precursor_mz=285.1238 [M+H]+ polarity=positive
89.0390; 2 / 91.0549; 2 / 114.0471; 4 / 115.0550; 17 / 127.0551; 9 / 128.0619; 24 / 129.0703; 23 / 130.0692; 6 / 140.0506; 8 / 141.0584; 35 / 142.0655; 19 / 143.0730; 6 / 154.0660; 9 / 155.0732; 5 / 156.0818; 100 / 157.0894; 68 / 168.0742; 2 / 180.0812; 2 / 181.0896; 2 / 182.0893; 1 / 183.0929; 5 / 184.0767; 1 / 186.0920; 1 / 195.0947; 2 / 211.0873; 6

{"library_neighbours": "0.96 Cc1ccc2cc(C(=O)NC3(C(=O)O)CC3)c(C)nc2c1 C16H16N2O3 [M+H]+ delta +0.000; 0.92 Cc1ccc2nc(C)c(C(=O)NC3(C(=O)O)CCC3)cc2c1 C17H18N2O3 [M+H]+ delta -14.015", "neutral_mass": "284.1161", "candidate_formulas": "C7H18FN6O3P (+1.1 ppm), C16H16N2O3 (+1.5 ppm), C11H22FO5P (-8.3 ppm); 32 CHNOPSFCl formulas within 10 ppm", "formula": "C16H16N2O3", "fragments": "157.0894 C11H11N+, 156.0818 C11H10N+, 154.0660 C11H8N+, 143.0730 C10H9N+, 142.0655 C10H8N+, 141.0584 C10H7N+, 140.0506 C10H6N+, 127.0551 C10H7+", "smiles": "Cc1ccc2nc(C)c(C(=O)NC3(C(=O)O)CC3)cc2c1", "instrument": "Bruker timsTOF Pro 2", "collision_energy": "60 eV", "ccs": "168.3"}
